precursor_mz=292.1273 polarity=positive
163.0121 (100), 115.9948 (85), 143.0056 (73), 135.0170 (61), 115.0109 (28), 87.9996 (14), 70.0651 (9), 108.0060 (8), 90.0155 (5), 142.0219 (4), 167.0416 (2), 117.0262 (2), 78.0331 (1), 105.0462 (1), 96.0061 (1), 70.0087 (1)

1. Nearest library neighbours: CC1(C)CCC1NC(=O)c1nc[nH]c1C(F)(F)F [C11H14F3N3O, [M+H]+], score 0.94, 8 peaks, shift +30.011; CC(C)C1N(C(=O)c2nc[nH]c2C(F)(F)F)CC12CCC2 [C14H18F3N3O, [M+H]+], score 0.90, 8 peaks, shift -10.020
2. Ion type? [M+H]+
3. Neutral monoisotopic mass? 291.1195
4. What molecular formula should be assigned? C12H16F3N3O2
5. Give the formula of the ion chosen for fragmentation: C12H17F3N3O2+
6. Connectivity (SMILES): CC(C)OC1CC(NC(=O)c2nc[nH]c2C(F)(F)F)C1
7. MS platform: Bruker timsTOF Pro 2
8. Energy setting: 60 eV
9. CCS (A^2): 157.8
